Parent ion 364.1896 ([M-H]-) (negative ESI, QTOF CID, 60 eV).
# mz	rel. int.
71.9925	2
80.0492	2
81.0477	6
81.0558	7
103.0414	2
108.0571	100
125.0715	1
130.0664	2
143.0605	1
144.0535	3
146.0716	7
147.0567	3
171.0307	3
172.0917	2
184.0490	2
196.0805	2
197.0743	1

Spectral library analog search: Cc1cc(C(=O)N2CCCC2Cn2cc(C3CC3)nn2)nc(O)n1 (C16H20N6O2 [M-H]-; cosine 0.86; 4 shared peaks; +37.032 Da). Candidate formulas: C16H32FN3OS2 (-0.6 ppm), C19H23N7O (+1.3 ppm), C17H28N5O2P (-3.2 ppm), C17H33FNO2PS (+4.1 ppm), C18H30F3NOS (-8.6 ppm); 43 CHNOPSFCl formulas within 10 ppm. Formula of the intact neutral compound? C19H23N7O. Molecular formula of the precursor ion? C19H22N7O-. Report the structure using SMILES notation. Cc1cc2ncc(C(=O)N3CCCC3Cn3cc(C4CC4)nn3)c(C)n2n1.
